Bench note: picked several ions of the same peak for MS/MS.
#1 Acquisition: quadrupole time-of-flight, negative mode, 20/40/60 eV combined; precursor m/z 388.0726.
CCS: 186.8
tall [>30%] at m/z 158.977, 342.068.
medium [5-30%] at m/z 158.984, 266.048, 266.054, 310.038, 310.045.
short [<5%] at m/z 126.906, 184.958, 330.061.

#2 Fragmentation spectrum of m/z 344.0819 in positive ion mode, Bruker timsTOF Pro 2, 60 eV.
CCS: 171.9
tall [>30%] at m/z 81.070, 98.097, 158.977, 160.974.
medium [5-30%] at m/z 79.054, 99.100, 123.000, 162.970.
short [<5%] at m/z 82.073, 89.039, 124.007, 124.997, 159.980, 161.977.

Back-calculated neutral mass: 343.0744 from 388.0726 as [M+HCOO]-; 343.0746 from 344.0819 as [M+H]+.
Formula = C16H19Cl2NO3
Fragments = from the [M+H]+ precursor, 158.977 C7H5Cl2+; 123.000 C7H4Cl+; 98.097 C6H12N+; 81.070 C6H9+; 79.054 C6H7+
Smiles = COC(=O)C1(NC(=O)Cc2ccc(Cl)c(Cl)c2)CCCCC1
